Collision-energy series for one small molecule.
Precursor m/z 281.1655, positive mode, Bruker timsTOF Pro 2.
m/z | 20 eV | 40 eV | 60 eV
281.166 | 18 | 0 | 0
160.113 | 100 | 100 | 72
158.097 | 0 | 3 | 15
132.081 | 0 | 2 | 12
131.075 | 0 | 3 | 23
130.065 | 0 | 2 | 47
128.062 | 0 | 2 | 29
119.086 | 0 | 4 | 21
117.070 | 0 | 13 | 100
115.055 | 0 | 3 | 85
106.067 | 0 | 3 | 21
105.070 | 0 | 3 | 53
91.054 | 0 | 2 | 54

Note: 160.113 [C11H14N+] is the top peak at low CE, replaced by 117.070 [C9H9+] once the energy is high.
- What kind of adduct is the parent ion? [M+H]+
- Which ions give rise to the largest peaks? 160.113 C11H14N+, 158.097 C11H12N+, 132.081 C9H10N+, 131.075 C9H9N+, 130.065 C9H8N+, 128.062 C10H8+, 119.086 C9H11+, 117.070 C9H9+
- Elemental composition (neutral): C18H20N2O
- Connectivity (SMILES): CC(C(=O)Nc1ccccc1)N1CCc2ccccc2C1
- Compound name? N-phenyl-2-(1,2,3,4-tetrahydroisoquinolin-2-yl)propanamide
